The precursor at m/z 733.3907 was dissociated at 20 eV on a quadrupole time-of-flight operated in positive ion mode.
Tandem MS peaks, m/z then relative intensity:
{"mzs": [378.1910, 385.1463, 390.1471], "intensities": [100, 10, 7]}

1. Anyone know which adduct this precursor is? [2M+Na]+
2. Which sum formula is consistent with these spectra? C19H25N5O2
